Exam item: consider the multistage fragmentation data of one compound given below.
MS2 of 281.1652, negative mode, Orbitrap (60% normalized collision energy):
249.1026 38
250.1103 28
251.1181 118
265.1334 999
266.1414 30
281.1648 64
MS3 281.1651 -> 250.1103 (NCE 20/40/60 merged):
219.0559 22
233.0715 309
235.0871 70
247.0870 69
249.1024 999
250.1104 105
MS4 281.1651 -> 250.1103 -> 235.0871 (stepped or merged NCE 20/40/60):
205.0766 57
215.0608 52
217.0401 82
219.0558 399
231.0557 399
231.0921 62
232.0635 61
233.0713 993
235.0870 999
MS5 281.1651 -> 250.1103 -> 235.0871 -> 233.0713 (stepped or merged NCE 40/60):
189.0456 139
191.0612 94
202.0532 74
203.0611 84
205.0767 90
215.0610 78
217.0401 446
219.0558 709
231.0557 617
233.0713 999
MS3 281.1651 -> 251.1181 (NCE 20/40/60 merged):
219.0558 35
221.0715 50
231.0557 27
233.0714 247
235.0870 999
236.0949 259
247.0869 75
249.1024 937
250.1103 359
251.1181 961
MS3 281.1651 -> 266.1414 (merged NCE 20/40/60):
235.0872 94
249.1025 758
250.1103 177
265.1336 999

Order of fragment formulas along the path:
C18H21N2O- -(C2H7)-> C16H14N2O- -(CH3)-> C15H11N2O- -(H2)-> C15H9N2O-
C18H21N2O- -(C2H6)-> C16H15N2O-
C18H21N2O- -(CH3)-> C17H18N2O-
{"adduct": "[M-H]-", "formula": "C18H22N2O", "class": "Phenylpropanes", "smiles": "CC(C)(C)c1cc(C=C(C#N)C#N)cc(C(C)(C)C)c1O", "name": "Malonoben"}
